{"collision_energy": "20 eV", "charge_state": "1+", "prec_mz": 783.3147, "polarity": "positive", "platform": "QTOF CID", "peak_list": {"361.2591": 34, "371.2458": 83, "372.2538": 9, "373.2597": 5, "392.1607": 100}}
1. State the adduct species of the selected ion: [2M+H]+
2. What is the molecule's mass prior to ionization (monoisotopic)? 391.1532
3. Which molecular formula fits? C22H21N3O4
